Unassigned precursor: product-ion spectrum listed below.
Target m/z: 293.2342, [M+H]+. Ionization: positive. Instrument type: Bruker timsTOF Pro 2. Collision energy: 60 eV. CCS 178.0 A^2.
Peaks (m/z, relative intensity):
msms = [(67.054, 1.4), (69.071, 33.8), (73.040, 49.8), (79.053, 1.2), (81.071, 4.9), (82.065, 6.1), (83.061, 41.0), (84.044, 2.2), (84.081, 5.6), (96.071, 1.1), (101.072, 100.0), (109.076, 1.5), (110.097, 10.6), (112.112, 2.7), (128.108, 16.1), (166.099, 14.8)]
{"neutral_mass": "292.2263", "precursor_ion": "C16H29N4O+", "fragments": "128.108 C7H14NO+; 101.072 C4H9N2O+; 83.061 C4H7N2+; 73.040 C2H5N2O+; 69.071 C5H9+", "formula": "C16H28N4O", "rdbe": "5", "groups": "urea, imidazole", "smiles": "Cc1nccn1CCCNC(=O)NC(C)C1CCCCC1"}
